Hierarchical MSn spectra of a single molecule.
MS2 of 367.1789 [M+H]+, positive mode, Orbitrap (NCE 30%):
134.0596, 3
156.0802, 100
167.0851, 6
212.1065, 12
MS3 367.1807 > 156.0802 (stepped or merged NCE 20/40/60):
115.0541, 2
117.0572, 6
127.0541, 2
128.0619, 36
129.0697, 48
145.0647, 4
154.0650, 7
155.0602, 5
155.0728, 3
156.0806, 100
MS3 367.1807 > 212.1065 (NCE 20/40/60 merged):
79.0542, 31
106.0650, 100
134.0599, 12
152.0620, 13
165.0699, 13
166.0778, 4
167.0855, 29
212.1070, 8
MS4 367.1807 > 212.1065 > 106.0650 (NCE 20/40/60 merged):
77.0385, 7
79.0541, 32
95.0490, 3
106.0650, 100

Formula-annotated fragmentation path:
C25H23N2O+ -(C14H13NO)-> C11H10N+
C25H23N2O+ -(C11H9N)-> C14H14NO+ -(C7H6O)-> C7H8N+
FORMULA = C25H22N2O
SMILES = O=C(C(c1ccccc1)c1ccccc1)N1CCc2[nH]c3ccccc3c2C1
